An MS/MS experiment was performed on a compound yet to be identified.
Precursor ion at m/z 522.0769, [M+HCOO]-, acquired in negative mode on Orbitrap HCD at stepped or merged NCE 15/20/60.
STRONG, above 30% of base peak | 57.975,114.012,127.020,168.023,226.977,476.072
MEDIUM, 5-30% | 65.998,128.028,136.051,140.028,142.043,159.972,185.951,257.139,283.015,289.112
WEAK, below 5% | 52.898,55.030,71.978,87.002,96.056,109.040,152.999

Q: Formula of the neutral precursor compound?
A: C21H21Cl2N5O2S
Q: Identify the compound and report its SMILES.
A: Cn1c(CC(=O)Nc2ccc(Cl)c(Cl)c2)nnc1SCC(=O)NC(C)c1ccccc1
